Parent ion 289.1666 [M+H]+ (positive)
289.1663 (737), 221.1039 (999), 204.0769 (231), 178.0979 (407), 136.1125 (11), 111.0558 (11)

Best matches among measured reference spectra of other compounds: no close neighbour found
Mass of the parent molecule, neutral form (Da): 288.1586
Which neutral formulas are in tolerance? C12H21FN4O3 (-1.5 ppm), C15H20N4O2 (+2.4 ppm), C9H22F2N4O4 (-5.5 ppm); 15 CHNOPSFCl formulas within 10 ppm
Elemental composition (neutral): C15H20N4O2
The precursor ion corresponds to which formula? C15H21N4O2+
Q: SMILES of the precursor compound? CC1(NC(=O)Nc2ncccc2OCCCC#N)CCC1
MS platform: Bruker timsTOF Pro 2
CE: 20 eV
CCS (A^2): 169.6
